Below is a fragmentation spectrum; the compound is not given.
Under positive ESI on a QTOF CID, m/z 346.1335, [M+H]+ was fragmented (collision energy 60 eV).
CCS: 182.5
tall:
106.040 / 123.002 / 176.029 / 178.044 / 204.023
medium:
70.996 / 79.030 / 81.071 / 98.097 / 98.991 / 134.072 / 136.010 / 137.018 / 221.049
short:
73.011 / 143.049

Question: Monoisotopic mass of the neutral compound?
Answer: 345.1259
Question: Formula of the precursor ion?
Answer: C16H20N5O2S+
Question: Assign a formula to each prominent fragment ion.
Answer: 221.049 C9H9N4OS+; 204.023 C9H6N3OS+; 178.044 C8H8N3S+; 176.029 C8H6N3S+; 123.002 C5H3N2S+; 98.097 C6H12N+; 81.071 C6H9+; 79.030 C4H3N2+
Question: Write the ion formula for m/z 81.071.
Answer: C6H9+
Question: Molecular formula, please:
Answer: C16H19N5O2S
Question: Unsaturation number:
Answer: 10
Question: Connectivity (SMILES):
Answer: C1CCCC(NC(=O)c2sc(-c3ncccn3)nc2C)(C(N)=O)C1
Question: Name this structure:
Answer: N-(1-carbamoylcyclohexyl)-4-methyl-2-(pyrimidin-2-yl)-1,3-thiazole-5-carboxamide
